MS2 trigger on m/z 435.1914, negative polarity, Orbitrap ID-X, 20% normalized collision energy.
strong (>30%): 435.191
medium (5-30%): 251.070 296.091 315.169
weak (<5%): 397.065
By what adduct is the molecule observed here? [M-H]-. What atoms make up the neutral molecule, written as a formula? C25H28N2O5. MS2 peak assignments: 296.091 C17H14NO4-; 251.070 C16H11O3-. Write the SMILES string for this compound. COc1ccc(-c2c(NC(=O)CN3CCC(C)CC3)oc3ccccc3c2=O)cc1OC.
